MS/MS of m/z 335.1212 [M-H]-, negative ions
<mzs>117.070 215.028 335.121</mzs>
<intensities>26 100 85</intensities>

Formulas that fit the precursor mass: C17H18F2N2O3 (-0.2 ppm), C20H20N2OS (-3.4 ppm), C13H25N2O4PS (+3.6 ppm); 30 CHNOPSFCl formulas within 5 ppm
What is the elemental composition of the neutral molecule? C20H20N2OS
Assign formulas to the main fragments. 215.028 C11H7N2OS-, 117.070 C9H9-
What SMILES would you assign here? CCC(C(=O)NCc1ccnc(-c2cccs2)c1)c1ccccc1
MS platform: Orbitrap ID-X
Which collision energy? 20% (normalized)
